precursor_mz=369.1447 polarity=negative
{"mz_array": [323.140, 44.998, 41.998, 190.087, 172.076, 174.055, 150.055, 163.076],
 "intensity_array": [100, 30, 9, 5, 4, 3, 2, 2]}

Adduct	[M+HCOO]-
Candidate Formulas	C16H24ClF3O (-0.9 ppm), C14H20F4N2O2 (+1.3 ppm), C14H29ClN2S2 (+1.3 ppm), C19H20N2O3 (-2.8 ppm), C17H19F3N2O (+4.8 ppm); 22 CHNOPSFCl formulas within 5 ppm
Formula	C19H20N2O3
Smiles	COc1cccc(C(=O)NC2CCC(=O)NC2c2ccccc2)c1
Instrument	Orbitrap ID-X
Collision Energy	stepped or merged NCE 15/20/60
